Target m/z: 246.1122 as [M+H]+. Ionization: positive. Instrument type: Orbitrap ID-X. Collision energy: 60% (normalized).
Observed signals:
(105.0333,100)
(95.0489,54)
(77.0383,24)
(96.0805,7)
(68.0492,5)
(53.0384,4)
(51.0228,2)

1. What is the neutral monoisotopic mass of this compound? 245.1052
2. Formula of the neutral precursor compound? C14H15NO3
3. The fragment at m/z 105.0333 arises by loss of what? C7H11NO2
4. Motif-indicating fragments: 105.0333 = benzoyl, 77.0383 = phenyl
5. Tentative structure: O=C(O)C1C2CCC(C2)N1C(=O)c1ccccc1
